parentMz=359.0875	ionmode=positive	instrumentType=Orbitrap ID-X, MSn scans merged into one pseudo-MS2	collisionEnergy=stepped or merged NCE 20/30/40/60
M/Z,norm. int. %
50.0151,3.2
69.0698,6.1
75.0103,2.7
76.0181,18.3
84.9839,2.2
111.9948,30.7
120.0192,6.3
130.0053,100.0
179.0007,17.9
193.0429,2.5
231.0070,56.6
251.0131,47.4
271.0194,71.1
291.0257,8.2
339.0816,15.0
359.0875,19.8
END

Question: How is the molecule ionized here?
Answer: [M+H]+
Question: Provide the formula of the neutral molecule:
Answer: C15H14ClF3N4O
Question: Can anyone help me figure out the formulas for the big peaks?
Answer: 271.0194 C10H6ClF2N4O+, 251.0131 C10H5ClFN4O+, 231.0070 C10H4ClN4O+, 111.9948 C5H3ClN+, 76.0181 C5H2N+
Question: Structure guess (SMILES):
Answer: C1CCC(NC(=O)c2cnn(-c3ncccc3Cl)c2C(F)(F)F)C1
